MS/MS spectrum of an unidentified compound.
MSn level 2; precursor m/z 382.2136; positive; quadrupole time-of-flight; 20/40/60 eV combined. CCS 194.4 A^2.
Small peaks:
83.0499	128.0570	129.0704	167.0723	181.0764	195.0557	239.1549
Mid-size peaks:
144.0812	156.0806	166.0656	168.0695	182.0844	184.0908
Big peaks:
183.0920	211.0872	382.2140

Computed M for [M+H]+: 382.2136 - 1.0073 = 381.2063
49 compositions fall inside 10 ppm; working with C22H27N3O3 (+2.8 ppm; RDBE 11).
Going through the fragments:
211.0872 C13H11N2O+, loss of C9H17NO2
183.0920 C12H11N2+, loss of C10H17NO3
182.0844 C12H10N2+, loss of C10H18NO3
181.0764 C12H9N2+, loss of C10H19NO3
168.0695 C11H8N2+, loss of C11H20NO3
167.0723 C9H11O3+, loss of C13H17N3
166.0656 C12H8N+, loss of C10H20N2O3
144.0812 C10H10N+, loss of C12H18N2O3
83.0499 C5H7O+, loss of C17H21N3O2
Note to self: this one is C1CC1c1c(C(=O)N2CC(C)(C)OC3(CCOC3)C2)cnn1-c1ccccc1, C22H27N3O3.
